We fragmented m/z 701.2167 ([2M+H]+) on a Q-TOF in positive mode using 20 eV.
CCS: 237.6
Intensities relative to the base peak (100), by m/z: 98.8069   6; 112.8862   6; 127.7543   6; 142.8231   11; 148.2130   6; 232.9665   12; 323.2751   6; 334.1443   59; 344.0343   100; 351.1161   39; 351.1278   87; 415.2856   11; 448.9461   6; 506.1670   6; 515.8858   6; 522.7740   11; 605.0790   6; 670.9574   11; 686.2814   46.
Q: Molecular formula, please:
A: C15H18N4O4S
